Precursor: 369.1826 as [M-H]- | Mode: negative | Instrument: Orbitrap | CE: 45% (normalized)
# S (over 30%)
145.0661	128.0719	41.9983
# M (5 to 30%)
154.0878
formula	C21H26N2O4
fragments	154.0878 C8H12NO2-, 145.0661 C10H9O-, 128.0719 C6H10NO2-, 41.9983 CNO-
diagnostic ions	41.9983 = cyanate
rdbe	10
groups	carboxylic acid, amide, tertiary amine, benzene ring, furan
smiles	Cc1cc2occ(C(=O)NC3CC(N(CC(=O)O)CC4CC4)C3)c2cc1C
